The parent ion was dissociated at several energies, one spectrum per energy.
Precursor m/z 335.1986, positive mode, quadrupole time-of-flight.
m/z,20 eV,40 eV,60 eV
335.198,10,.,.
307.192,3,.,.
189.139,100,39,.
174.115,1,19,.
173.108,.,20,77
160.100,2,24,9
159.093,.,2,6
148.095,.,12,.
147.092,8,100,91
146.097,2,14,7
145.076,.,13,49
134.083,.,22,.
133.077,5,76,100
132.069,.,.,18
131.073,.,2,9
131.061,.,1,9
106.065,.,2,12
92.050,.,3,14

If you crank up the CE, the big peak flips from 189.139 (C12H17N2+) to 133.077 (C8H9N2+).
1. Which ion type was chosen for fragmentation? [M+H]+
2. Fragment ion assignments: 189.139 C12H17N2+, 174.115 C11H14N2+, 173.108 C11H13N2+, 160.100 C10H12N2+, 147.092 C9H11N2+, 146.097 C10H12N+, 145.076 C9H9N2+, 133.077 C8H9N2+
3. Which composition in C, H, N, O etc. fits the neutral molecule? C19H22N6
4. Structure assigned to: 1,3-dimethyl-5-[(1-phenyl-1H-1,2,3,4-tetrazol-5-yl)methyl]-2,3,4,5-tetrahydro-1H-1,5-benzodiazepine
5. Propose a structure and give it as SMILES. CC1CN(C)c2ccccc2N(Cc2nnnn2-c2ccccc2)C1
